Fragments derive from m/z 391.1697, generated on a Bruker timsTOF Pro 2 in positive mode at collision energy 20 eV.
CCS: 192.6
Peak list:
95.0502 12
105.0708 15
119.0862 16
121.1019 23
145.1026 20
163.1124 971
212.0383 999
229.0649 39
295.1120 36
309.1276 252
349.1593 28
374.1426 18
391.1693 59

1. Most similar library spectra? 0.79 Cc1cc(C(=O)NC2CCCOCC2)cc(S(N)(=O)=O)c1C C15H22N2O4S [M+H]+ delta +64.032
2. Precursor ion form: [M+H]+
3. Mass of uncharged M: 390.1613
4. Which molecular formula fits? C20H26N2O4S
5. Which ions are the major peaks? 309.1276 C15H21N2O3S+, 212.0383 C9H10NO3S+, 163.1124 C11H15O+
6. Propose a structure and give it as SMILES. Cc1ccc(C2CCCCCN2C(=O)c2cc(S(N)(=O)=O)cc(C)c2C)o1
